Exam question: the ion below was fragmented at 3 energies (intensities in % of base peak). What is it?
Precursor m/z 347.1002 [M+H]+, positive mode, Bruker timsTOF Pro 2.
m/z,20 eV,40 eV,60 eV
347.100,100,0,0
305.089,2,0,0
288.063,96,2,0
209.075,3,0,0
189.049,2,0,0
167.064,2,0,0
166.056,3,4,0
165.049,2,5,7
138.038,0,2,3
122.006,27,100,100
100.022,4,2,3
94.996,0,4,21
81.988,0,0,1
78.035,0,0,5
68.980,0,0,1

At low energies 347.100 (C16H19N4OS2+) dominates the spectrum; 122.006 (C6H4NS+) does so at high energies.
1. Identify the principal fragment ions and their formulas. 288.063 C14H14N3S2+; 122.006 C6H4NS+; 94.996 C5H3S+
2. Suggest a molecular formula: C16H18N4OS2
3. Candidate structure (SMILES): CC(=O)NC1(c2nc(C)cs2)CCN(Cc2ccc(C#N)s2)C1
